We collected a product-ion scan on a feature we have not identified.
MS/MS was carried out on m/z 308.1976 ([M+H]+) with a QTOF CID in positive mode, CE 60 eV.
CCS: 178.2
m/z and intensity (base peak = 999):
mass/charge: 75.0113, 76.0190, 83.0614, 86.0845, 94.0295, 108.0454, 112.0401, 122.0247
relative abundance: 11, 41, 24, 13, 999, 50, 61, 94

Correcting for [M+H]+, the parent compound comes out at 308.1976 - 1.0073 = 307.1903 Da.
10 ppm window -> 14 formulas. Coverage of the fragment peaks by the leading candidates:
C16H25N3O3 +2.4 ppm, 100%
C11H26ClN7O +5.2 ppm, 15%
C14H22FN7 -5.7 ppm, 88%
Fragment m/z 122.0247 (C6H4NO2+) is derivable from C16H25N3O3 only; C14H22FN7 lacks the atoms for it.
Fragments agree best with C16H25N3O3, which has 6 rings plus double bonds and a +2.4 ppm error.
Sub-formulas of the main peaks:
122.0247 C6H4NO2+, loss of C10H22N2O
112.0401 C5H6NO2+, loss of C11H20N2O
108.0454 C6H6NO+, loss of C10H20N2O2
94.0295 C5H4NO+, loss of C11H22N2O2
76.0190 C5H2N+, loss of C11H24N2O3
For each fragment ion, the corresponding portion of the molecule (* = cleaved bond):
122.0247 *Oc1ccc(C(*)=O)nc1
112.0401 *C(=O)N1CC(*)C(O)C1
108.0454 *C(=O)c1ccc(*)cn1
94.0295 *Oc1ccc(*)nc1
The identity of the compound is C1(N(C)C)CN(C(=O)c2ccc(OC(C)(C)C)cn2)CC1O, formula C16H25N3O3.
